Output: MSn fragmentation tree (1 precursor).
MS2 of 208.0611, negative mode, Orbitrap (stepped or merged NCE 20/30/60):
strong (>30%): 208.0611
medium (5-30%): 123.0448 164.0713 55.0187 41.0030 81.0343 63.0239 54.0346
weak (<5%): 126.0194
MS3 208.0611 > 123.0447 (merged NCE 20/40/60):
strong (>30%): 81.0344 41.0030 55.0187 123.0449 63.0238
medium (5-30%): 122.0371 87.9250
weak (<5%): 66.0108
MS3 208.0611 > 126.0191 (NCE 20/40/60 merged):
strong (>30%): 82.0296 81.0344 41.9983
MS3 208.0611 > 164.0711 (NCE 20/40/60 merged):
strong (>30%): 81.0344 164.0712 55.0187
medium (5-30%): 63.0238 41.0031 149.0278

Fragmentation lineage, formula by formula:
C10H10NO4- -(C5H6O)-> C5H4NO3-
C10H10NO4- -(CO2)-> C9H10NO2-
ADDUCT: [M-H]-
FORMULA: C10H11NO4
SMILES: Cc1ccoc1C(=O)NC1(C(=O)O)CC1
